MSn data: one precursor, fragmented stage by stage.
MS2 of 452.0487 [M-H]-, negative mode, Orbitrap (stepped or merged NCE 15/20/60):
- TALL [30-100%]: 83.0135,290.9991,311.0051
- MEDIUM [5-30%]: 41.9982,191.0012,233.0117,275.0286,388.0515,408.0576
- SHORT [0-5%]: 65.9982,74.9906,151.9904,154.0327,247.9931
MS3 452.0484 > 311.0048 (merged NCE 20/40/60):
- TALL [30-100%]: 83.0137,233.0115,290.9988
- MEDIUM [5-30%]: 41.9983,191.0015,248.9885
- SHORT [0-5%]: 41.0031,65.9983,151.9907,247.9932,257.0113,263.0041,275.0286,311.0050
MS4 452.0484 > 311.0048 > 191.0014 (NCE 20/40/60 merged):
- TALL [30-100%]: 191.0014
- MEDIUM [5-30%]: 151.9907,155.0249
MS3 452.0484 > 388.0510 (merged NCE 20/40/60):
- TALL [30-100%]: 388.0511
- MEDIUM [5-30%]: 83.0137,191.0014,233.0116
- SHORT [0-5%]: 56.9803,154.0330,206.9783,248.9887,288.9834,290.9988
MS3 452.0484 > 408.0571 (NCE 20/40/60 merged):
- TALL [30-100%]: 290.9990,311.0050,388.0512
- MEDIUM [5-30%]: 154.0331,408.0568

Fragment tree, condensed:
C19H16ClFN3O5S- -(CH4OS)-> C18H12ClFN3O4-
C19H16ClFN3O5S- -(CO2)-> C18H16ClFN3O3S-
1. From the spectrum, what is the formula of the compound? C19H17ClFN3O5S
2. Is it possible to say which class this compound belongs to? Amino acids, peptides, and analogues
3. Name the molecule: Flucloxacillin
4. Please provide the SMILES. OC(=O)C1N2C(=O)C(NC(=O)c3c(-c4c(F)cccc4Cl)noc3C)C2SC1(C)C
